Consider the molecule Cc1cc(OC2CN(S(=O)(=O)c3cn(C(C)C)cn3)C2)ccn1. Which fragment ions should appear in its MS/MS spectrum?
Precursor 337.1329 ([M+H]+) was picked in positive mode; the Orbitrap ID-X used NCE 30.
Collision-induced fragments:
DOMINANT (over 30%):
123.0915 [C7H11N2+] 191.0484 228.0801 [C9H14N3O2S+]
INTERMEDIATE (5 to 30%):
157.0429 [C6H9N2OS+] 173.0380 [C6H9N2O2S+] 186.0331 [C6H8N3O2S+] 282.0909
MINOR (up to 5%):
70.0650 81.0445 111.0914 [C6H11N2+] 122.0712 149.0014 159.0221 [C5H7N2O2S+] 337.1324 [C15H21N4O3S+]
